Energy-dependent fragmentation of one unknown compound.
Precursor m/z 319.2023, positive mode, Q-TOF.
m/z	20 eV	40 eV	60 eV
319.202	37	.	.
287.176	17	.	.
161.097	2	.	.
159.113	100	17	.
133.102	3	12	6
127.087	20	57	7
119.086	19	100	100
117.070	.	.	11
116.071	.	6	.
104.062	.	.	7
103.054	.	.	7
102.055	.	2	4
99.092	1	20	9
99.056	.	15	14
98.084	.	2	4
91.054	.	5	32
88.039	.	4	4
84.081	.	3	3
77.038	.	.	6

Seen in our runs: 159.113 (C7H15N2O2+) tops the low-energy scan, 119.086 (C9H11+) tops the high-energy scan.
ADDUCT	[M+H]+
FORMULA	C18H26N2O3
SMILES	C1CCN(C(=O)CCc2ccc(C)cc2C)CCN1C(=O)OC
